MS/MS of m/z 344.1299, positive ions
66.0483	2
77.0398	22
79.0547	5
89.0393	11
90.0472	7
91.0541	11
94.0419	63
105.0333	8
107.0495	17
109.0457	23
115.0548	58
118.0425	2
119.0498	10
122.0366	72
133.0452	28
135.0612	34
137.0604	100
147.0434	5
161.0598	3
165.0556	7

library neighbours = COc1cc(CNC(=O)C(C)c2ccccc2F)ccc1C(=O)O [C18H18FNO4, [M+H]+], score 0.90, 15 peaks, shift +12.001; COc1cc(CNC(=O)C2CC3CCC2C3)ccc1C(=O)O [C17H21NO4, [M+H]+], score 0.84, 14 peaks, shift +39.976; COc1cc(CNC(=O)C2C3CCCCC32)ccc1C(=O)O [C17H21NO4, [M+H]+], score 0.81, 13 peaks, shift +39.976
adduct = [M+H]+
neutral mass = 343.1220
candidate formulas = C19H18FNO4 (+1.9 ppm), C9H17ClF3N9 (-6.2 ppm), C9H19ClF5N5O (+8.1 ppm), C16H18N5O2P (+8.2 ppm), C12H23FNO7P (+8.8 ppm); 66 CHNOPSFCl formulas within 10 ppm
formula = C19H18FNO4
precursor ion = C19H19FNO4+
fragments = 135.0612 C9H8F+; 133.0452 C9H6F+; 122.0366 C7H6O2+; 115.0548 C9H7+; 109.0457 C7H6F+; 107.0495 C7H7O+; 94.0419 C6H6O+; 91.0541 C7H7+
smiles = COc1cc(CNC(=O)C2(c3ccc(F)cc3)CC2)ccc1C(=O)O
instrument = Bruker timsTOF Pro 2
collision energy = 60 eV
ccs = 186.3
